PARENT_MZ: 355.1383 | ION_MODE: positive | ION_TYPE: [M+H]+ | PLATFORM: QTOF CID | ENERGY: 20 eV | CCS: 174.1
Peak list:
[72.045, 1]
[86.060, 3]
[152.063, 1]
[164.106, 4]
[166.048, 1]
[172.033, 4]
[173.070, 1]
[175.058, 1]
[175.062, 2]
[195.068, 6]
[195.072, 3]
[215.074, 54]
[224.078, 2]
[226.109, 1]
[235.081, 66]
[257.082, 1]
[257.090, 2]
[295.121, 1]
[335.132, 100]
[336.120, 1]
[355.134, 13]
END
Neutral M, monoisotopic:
354.1304
Which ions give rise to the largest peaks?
335.132 C16H17F2N4O2+; 235.081 C8H10F3N4O+; 164.106 C10H14NO+
What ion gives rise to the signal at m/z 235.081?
C8H10F3N4O+
State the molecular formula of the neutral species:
C16H17F3N4O2
Please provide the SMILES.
c1ccccc1C1COCCN1C(=O)Nc1cn(C)nc1C(F)(F)F
